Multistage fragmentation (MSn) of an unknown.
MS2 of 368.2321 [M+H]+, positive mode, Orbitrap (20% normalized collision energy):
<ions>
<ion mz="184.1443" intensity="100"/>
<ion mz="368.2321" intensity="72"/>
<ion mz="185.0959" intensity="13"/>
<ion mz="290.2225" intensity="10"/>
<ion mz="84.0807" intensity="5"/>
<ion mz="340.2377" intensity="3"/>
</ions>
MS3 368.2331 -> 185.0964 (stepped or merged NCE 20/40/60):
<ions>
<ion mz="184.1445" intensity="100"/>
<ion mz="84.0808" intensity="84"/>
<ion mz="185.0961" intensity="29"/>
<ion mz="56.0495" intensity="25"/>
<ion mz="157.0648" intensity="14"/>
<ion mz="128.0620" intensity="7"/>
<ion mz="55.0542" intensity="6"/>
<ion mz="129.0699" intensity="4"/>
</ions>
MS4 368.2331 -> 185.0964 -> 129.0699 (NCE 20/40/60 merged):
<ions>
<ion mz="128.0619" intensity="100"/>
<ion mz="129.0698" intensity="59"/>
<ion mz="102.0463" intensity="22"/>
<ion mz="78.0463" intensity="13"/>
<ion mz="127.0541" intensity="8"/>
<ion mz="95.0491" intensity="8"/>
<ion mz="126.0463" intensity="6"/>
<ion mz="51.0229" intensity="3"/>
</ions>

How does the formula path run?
C22H30N3O2+ -(C9H17N3O)-> C13H13O+ -(C3H4O)-> C10H9+
formula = C22H29N3O2
smiles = c1cccc2c1C1(CCC2)CC1C(=O)N1CCCC(N2CCNCC2=O)C1
